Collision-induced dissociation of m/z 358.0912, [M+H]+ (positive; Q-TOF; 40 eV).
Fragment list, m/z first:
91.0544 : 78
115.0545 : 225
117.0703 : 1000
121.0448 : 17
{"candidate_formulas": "C13H24ClNO4S2 (+1.1 ppm), C19H16FNO3S (+1.2 ppm), C12H19ClF2N3O3P (+5.2 ppm), C15H16FNO8 (-5.8 ppm), C13H21ClFNO5S (+7.3 ppm); 100 CHNOPSFCl formulas within 10 ppm", "formula": "C19H16FNO3S", "fragments": "117.0703 C9H9+; 115.0545 C9H7+; 91.0544 C7H7+", "smiles": "O=S(=O)(CC=Cc1ccccc1)Cc1coc(-c2ccc(F)cc2)n1"}
